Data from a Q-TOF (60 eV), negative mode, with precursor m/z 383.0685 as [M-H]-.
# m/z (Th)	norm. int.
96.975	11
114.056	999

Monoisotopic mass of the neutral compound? 384.0755. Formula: C17H15F3N2O3S. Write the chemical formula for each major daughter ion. 114.056 C5H8NO2-. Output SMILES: O=C(O)C1CCCN1C(=O)Cc1csc(-c2cccc(C(F)(F)F)c2)n1. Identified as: 1-(2-{2-[3-(trifluoromethyl)phenyl]-1,3-thiazol-4-yl}acetyl)pyrrolidine-2-carboxylic acid.
